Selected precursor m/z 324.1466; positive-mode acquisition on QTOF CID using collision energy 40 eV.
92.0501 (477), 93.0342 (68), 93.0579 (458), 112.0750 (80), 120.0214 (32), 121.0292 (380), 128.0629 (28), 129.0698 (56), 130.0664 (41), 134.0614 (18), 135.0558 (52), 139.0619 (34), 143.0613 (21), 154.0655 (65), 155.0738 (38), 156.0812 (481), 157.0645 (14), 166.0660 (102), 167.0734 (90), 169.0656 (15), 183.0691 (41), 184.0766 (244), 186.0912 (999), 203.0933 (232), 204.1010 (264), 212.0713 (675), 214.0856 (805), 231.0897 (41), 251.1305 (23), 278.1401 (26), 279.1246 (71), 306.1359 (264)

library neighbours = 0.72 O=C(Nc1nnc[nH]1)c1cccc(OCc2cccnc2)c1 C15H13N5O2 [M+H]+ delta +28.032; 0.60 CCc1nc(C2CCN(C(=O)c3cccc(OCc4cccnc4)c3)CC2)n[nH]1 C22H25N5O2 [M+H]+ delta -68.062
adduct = [M+H]+
neutral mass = 323.1382
candidate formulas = C14H18FN5O3 (-0.1 ppm), C11H23Cl2N7 (+0.4 ppm), C15H22N3O3P (-1.7 ppm), C9H21F4N5OS (-3.0 ppm), C17H17N5O2 (+3.4 ppm); 33 CHNOPSFCl formulas within 10 ppm
formula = C17H17N5O2
fragments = 214.0856 C13H12NO2+; 212.0713 C13H10NO2+; 186.0912 C12H12NO+; 156.0812 C11H10N+; 92.0501 C6H6N+
smiles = Cc1nc(NC(=O)c2cccc(OCc3cccnc3)c2)nn1C
